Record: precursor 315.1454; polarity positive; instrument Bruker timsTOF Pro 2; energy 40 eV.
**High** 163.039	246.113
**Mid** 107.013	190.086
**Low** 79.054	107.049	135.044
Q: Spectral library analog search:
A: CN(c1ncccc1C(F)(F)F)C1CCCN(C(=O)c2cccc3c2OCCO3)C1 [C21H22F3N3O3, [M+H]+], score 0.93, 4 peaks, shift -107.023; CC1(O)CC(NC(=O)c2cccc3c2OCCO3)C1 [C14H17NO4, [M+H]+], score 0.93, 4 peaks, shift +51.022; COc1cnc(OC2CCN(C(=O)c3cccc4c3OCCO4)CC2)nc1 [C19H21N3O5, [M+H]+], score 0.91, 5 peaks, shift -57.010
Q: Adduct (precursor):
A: [M+H]+
Q: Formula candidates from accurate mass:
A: C16H18N4O3 (+0.7 ppm), C13H27FO3S2 (-1.4 ppm), C9H24ClN6O2P (-1.8 ppm), C15H23ClN2O3 (-5.1 ppm); 41 CHNOPSFCl formulas within 10 ppm
Q: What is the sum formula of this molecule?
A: C16H18N4O3
Q: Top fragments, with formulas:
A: 246.113 C14H16NO3+; 190.086 C11H12NO2+; 163.039 C9H7O3+
Q: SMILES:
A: O=C(c1cccc2c1OCCO2)N1CCCC1Cn1ccnn1
